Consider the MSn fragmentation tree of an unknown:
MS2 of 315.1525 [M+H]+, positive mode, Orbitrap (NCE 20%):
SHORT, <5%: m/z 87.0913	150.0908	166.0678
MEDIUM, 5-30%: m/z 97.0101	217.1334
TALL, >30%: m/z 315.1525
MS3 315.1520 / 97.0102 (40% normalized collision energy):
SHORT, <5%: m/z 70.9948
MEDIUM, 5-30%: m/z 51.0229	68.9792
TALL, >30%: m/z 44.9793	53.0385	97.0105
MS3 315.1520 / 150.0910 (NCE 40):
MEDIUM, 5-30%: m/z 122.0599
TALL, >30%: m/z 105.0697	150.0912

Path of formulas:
C18H23N2OS+, minus C13H18N2O gives C5H5S+
C18H23N2OS+, minus C9H11NS gives C9H12NO+
Question: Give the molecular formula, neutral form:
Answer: C18H22N2OS
Question: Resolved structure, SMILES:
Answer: Cc1cccc(CC(=O)NC2CCN(Cc3ccsc3)C2)c1
